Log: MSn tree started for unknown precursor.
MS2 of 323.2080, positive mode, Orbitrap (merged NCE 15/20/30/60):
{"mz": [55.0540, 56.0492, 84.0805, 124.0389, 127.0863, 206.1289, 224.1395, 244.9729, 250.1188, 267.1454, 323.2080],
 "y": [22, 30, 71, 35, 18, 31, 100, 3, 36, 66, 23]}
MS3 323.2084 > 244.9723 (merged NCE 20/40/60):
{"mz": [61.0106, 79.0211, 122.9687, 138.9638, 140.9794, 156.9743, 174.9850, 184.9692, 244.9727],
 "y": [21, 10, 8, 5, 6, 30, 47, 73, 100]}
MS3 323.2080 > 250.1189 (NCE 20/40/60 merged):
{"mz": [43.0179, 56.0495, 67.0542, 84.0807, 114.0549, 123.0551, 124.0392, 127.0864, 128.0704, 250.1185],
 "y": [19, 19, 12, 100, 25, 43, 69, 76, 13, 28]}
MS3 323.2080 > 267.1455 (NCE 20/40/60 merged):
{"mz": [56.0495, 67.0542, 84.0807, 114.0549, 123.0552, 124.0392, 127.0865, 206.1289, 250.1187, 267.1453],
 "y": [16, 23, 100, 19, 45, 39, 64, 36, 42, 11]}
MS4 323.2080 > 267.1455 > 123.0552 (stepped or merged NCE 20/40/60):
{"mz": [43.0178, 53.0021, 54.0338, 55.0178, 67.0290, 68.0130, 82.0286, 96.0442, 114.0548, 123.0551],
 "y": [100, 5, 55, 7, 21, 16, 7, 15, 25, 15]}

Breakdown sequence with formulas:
C16H27N4O3+ -(C4H11N)-> C12H16N3O3+
C16H27N4O3+ -(C4H8)-> C12H19N4O3+ -(C6H12N2O2)-> C6H7N2O+
Q: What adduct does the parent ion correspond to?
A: [M+H]+
Q: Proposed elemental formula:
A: C16H26N4O3
Q: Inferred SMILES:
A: Cc1cc(CC(=O)NC2CCN(C(=O)NC(C)(C)C)CC2)no1
